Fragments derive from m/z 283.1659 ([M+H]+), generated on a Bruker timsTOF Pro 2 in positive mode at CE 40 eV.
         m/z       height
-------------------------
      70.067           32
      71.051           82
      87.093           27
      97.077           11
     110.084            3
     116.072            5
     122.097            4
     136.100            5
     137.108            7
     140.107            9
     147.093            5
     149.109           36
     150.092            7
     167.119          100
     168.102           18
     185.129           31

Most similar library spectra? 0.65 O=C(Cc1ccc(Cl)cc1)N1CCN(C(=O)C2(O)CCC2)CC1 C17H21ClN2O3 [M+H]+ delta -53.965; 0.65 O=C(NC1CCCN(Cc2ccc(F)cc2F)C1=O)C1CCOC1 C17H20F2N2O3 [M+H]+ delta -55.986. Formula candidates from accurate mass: C11H23FN2O5 (-1.7 ppm), C14H22N2O4 (+2.4 ppm), C9H23ClN6O2 (+5.4 ppm), C14H22F4O (-7.3 ppm); 18 CHNOPSFCl formulas within 10 ppm. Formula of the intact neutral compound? C14H22N2O4. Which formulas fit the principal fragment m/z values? 167.119 C9H15N2O+, 149.109 C9H13N2+, 71.051 C4H7O+. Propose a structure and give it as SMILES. O=C(NCC1(NC(=O)C2CCCO2)CC1)C1CCCO1.
